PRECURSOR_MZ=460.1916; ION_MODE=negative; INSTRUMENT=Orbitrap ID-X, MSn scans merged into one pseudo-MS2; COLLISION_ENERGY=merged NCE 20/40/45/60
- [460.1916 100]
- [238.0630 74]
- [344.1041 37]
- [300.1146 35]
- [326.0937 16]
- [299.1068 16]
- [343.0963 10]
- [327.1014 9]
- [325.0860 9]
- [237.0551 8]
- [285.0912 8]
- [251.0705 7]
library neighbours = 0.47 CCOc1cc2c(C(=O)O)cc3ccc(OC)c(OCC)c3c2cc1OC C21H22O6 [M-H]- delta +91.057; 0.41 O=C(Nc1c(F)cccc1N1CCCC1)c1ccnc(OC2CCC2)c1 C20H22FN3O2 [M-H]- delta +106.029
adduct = [M-H]-
formula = C28H28FNO4
class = Hydroxyflavonoids
smiles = CC1=C(c2cccc(O)c2)C(c2ccc(OCCN3CC(CF)C3)cc2)Oc2ccc(O)cc21
